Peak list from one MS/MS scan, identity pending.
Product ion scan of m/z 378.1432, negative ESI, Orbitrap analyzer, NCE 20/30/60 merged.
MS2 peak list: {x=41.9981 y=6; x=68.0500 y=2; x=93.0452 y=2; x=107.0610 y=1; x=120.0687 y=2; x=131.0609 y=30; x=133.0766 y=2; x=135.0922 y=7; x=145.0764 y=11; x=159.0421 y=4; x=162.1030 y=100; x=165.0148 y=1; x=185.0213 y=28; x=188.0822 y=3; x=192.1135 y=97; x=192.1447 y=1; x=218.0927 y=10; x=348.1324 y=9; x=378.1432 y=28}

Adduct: [M-H]-
Neutral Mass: 379.1508
Precursor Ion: C19H19F3N3O2-
Neutral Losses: CH2O (formaldehyde) to 348.1324
Diagnostic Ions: 41.9981 = cyanate
Formula: C19H20F3N3O2
Groups: amide, benzene ring, imidazole, trifluoromethyl
Smiles: c1nc2c([nH]1)CCN(C(=O)Cc1ccc(C(F)(F)F)cc1)C21CCOCC1
